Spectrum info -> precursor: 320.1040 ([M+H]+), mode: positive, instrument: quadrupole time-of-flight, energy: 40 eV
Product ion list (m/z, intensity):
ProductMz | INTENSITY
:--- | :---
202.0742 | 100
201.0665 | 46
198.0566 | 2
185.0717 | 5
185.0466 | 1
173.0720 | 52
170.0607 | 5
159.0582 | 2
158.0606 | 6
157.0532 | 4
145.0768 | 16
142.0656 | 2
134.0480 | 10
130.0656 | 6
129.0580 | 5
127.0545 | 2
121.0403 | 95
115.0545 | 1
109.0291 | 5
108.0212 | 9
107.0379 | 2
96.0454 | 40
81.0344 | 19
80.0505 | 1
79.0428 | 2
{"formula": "C18H13N3O3", "smiles": "N#Cc1cccc(OCc2ccoc2C(=O)Nc2ccncc2)c1"}
